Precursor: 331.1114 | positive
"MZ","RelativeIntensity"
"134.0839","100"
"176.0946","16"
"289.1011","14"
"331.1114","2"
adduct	[M+H]+
formula	C17H18N2O3S
fragments	289.1011 C15H17N2O2S+, 176.0946 C10H12N2O+, 134.0839 C8H10N2+
smiles	CC(=O)N1CCN(S(=O)(=O)c2ccc(C)cc2)c2ccccc21
instrument	Orbitrap ID-X
collision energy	15% (normalized)
